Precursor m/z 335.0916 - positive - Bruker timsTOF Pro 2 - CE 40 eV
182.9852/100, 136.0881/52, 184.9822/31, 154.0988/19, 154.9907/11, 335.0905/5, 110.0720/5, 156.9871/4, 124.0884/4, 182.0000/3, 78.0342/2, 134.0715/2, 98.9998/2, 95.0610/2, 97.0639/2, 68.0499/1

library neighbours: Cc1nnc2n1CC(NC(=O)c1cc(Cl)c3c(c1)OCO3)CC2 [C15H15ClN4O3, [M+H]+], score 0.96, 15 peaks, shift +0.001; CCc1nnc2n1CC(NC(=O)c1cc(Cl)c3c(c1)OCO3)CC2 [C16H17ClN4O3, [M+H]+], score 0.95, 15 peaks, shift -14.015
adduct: [M+H]+
neutral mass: 334.0833
formula: C15H15ClN4O3
smiles: Cc1nc2n(n1)CC(NC(=O)c1cc(Cl)c3c(c1)OCO3)CC2
